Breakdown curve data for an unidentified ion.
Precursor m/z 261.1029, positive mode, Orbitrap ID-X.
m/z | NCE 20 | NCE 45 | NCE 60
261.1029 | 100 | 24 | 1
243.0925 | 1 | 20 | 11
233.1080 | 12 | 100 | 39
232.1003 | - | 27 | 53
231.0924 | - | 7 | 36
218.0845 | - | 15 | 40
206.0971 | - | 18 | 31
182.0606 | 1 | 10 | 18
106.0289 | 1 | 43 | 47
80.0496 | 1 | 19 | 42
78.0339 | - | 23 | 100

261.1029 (C17H13N2O+) rules the low-energy spectrum, and 78.0339 (C5H4N+) rules the high-energy one.
Adduct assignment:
[M+H]+
Can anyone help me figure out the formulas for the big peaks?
243.0925 C17H11N2+, 233.1080 C16H13N2+, 232.1003 C16H12N2+, 231.0924 C16H11N2+, 182.0606 C12H8NO+, 106.0289 C6H4NO+, 80.0496 C5H6N+, 78.0339 C5H4N+
Suggest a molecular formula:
C17H12N2O
Output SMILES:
c1cccc2ccc(C=CC(=O)c3ccncc3)nc12
